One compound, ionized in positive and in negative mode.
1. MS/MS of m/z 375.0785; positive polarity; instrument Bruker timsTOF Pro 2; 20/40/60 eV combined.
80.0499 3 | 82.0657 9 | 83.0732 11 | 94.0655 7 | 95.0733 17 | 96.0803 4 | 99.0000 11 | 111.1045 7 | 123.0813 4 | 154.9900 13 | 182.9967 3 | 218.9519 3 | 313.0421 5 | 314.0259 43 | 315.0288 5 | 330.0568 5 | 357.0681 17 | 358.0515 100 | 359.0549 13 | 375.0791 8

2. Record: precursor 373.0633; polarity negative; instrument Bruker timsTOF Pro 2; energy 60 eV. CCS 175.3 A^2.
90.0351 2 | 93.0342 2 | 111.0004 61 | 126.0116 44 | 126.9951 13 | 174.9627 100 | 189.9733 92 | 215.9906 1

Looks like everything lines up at 374.0712 from 375.0785 as [M+H]+; 374.0706 from 373.0633 as [M-H]- neutral.
- Formula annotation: C15H19ClN2O5S
- Which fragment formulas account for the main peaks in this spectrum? from the [M+H]+ precursor, 358.0515 C15H17ClNO5S+; 357.0681 C15H18ClN2O4S+; 314.0259 C13H13ClNO4S+; 154.9900 C7H4ClO2+; 95.0733 C6H9N+
- Any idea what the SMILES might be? NC(=O)CC1CCCN(S(=O)(=O)c2ccc(C(=O)O)c(Cl)c2)CC1
